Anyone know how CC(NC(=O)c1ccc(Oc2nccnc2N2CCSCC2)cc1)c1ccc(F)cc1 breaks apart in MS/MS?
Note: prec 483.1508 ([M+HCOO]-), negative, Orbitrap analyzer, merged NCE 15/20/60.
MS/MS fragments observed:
strong (>30%): 44.998 136.051 [C6H6N3O-] 196.054 [C8H10N3OS-] 437.143 [C23H22FN4O2S-]
medium (5-30%): 95.030 [C6H4F-] 149.028 242.061
weak (<5%): 41.998 [CNO-] 58.996 [C2H3S-]
